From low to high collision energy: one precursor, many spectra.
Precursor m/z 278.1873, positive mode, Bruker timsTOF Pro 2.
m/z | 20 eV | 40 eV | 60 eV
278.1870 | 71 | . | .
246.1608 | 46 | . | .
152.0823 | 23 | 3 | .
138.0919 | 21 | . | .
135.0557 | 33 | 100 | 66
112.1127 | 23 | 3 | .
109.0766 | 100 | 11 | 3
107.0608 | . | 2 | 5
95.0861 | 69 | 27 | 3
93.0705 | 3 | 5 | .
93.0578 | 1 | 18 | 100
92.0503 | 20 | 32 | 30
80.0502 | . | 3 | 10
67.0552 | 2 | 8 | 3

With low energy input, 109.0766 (C6H9N2+) is the prominent product ion; with high energy input, 93.0578 (C6H7N+) is.
{"adduct": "[M+H]+", "fragments": "246.1608 C14H20N3O+, 152.0823 C7H10N3O+, 138.0919 C8H12NO+, 135.0557 C7H7N2O+, 112.1127 C7H14N+, 109.0766 C6H9N2+, 95.0861 C7H11+, 93.0578 C6H7N+", "formula": "C15H23N3O2", "smiles": "COCCC1(CNC(=O)NCc2cccnc2)CCC1"}
